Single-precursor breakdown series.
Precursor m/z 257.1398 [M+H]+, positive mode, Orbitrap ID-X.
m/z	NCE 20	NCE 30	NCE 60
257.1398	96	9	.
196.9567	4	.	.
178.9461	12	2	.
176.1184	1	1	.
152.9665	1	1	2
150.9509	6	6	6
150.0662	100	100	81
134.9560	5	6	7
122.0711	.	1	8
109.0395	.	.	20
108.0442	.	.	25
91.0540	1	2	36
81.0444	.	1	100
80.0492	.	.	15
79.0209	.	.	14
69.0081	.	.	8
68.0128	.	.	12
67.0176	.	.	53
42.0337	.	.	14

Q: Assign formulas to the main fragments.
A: 150.0662 C7H8N3O+; 91.0540 C7H7+; 42.0337 C2H4N+
Q: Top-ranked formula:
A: C14H16N4O
Q: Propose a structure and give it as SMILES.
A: c1ccc(CNC(=O)c2c(C)nc(N)nc2C)cc1
